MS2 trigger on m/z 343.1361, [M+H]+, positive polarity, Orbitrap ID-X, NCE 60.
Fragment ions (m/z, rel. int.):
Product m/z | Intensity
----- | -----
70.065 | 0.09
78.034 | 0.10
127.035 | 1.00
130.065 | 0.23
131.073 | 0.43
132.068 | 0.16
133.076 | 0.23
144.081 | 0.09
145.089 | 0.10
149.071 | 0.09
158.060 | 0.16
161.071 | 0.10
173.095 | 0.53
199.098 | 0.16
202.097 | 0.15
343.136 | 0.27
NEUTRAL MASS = 342.1292
FRAGMENTS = 202.097 C11H12N3O+, 199.098 C11H11N4+, 173.095 C10H11N3+, 127.035 C7H5F2+, 78.034 C5H4N+
FORMULA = C18H16F2N4O
SMILES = Cc1cc(C)n(-c2ccc(C(=O)NCc3cc(F)cc(F)c3)cn2)n1
NAME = N-[(3,5-DIFLUOROPHENYL)METHYL]-6-(3,5-DIMETHYL-1H-PYRAZOL-1-YL)PYRIDINE-3-CARBOXAMIDE
